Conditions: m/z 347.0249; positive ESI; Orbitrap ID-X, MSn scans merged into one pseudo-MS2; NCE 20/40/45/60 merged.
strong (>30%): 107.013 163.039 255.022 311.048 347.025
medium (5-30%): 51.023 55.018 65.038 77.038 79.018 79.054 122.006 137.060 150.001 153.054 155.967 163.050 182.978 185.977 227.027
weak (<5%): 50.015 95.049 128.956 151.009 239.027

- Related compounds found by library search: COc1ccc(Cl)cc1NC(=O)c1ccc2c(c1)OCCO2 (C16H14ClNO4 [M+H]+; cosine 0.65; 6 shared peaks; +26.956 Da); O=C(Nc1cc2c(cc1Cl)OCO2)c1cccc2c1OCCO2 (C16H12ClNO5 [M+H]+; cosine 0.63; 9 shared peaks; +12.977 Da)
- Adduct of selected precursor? [M+H]+
- Theoretical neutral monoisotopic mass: 346.0179
- Possible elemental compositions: C15H13Cl2FO4 (+0.4 ppm), C16H11ClN2O3S (-0.8 ppm), C24H7ClO (-2.7 ppm), C12H9F2N2O6P (+2.9 ppm); 71 CHNOPSFCl formulas within 5 ppm
- State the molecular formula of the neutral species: C16H11ClN2O3S
- List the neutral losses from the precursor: ClH (hydrogen chloride) to 311.048
- Enter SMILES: O=C(Nc1ccc(Cl)c2ncsc12)c1ccc2c(c1)OCCO2
